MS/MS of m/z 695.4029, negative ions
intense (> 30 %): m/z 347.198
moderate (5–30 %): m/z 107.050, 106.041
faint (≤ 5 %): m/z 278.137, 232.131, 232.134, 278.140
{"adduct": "[2M-H]-", "formula": "C19H28N2O4", "groups": "amide, phenol, alcohol, tertiary amine, benzene ring, morpholine", "smiles": "O=C(CN(Cc1cccc(O)c1)C1CCC(O)CC1)N1CCOCC1", "instrument": "Bruker timsTOF Pro 2", "collision_energy": "60 eV", "ccs": "262.3"}
